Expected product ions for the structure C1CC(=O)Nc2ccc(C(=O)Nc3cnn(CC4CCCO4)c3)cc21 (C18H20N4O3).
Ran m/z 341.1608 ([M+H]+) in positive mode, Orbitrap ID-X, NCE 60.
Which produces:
# high (> 30 %)
174.056 / 43.018
# mid (5–30 %)
67.054 / 118.065 / 57.070 / 55.054 / 85.065 / 146.061
